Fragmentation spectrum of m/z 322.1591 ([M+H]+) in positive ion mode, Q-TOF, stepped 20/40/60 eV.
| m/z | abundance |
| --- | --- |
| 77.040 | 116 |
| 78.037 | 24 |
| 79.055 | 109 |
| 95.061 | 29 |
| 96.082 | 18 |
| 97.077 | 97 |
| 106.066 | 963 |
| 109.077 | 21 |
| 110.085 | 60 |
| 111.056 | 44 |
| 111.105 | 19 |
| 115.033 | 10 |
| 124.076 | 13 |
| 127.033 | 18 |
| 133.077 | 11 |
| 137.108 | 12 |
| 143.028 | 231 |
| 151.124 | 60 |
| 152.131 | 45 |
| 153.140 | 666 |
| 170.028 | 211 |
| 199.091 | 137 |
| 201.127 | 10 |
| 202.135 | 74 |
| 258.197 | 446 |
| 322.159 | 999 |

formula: C16H23N3O2S
groups: sulfone, pyridine, imidazole
smiles: CCCCn1c(S(=O)(=O)Cc2ncccc2C)nc(C)c1C
